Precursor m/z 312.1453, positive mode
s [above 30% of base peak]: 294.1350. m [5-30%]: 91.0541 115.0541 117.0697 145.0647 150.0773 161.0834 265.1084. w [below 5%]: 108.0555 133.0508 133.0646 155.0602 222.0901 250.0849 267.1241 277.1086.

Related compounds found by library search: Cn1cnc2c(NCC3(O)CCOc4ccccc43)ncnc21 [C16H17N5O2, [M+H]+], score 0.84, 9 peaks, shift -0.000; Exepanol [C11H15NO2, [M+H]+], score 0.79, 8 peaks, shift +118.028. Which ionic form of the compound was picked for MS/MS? [M+H]+. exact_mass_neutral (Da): 311.1382. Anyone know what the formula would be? C16H17N5O2. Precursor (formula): C16H18N5O2+. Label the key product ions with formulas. 294.1350 C16H16N5O+; 265.1084 C15H13N4O+; 145.0647 C10H9O+. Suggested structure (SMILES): Cn1cnc2c(NCC(O)c3ccc4c(c3)CCO4)ncnc21. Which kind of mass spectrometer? Orbitrap ID-X, MSn scans merged into one pseudo-MS2. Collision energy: merged NCE 15/20/40/60.
